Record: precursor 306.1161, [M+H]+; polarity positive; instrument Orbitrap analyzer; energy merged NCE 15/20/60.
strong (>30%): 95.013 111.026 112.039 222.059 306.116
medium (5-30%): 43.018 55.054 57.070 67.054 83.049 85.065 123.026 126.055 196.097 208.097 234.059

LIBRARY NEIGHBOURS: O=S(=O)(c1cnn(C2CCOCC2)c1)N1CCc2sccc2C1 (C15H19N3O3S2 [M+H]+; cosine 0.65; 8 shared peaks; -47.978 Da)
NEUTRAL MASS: 305.1086
FORMULA: C16H19NO3S
FRAGMENTS: 222.059 C11H12NO2S+; 112.039 C5H6NO2+; 111.026 C6H7S+; 95.013 C5H3O2+; 67.054 C5H7+
RDBE: 8
SMILES: O=C(c1ccco1)N(CCc1cccs1)C1CCOCC1
